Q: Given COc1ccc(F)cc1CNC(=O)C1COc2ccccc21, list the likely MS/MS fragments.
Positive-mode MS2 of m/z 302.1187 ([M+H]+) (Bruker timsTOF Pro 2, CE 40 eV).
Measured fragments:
83.0295 6 C5H4F+
91.0550 8
109.0456 100 C7H6F+
111.0613 13 C7H8F+
119.0502 8
139.0563 45 C8H8FO+
